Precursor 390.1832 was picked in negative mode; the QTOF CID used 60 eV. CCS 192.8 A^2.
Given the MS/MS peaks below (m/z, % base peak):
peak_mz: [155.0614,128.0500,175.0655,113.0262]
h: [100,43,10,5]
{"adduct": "[M+HCOO]-", "neutral_mass": "345.1853", "formula": "C19H24FN3O2", "smiles": "Cn1cc(-c2ccc(F)c(C(=O)NCCC3CCCCC3O)c2)cn1"}
